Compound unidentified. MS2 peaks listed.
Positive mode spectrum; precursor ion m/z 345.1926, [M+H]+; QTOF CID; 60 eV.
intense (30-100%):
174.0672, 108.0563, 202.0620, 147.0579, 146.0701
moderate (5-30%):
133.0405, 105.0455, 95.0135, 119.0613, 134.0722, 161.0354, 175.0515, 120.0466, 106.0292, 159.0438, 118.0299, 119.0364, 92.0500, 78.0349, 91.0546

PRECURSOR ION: C18H25N4O3+
FRAGMENTS: 202.0620 C10H8N3O2+, 174.0672 C9H8N3O+, 147.0579 C8H7N2O+, 133.0405 C7H5N2O+, 105.0455 C6H5N2+
FORMULA: C18H24N4O3
SMILES: Cn1cc(-n2cc(C(=O)NCCC3CCCCC3O)ccc2=O)cn1
